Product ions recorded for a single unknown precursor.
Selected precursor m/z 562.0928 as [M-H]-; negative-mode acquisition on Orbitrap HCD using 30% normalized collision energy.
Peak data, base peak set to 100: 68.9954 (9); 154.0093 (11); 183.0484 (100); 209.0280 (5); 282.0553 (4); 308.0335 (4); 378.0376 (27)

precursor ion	C25H19F7NO4S-
fragments	308.0335 C15H6F4NO2-; 282.0553 C14H8F4NO-; 209.0280 C10H9O3S-; 183.0484 C9H11O2S-; 68.9954 CF3-
formula	C25H20F7NO4S
smiles	CCS(=O)(=O)c1ccc(CC(=O)Nc2ccc(-c3ccc(C(O)(C(F)(F)F)C(F)(F)F)cc3F)cc2)cc1
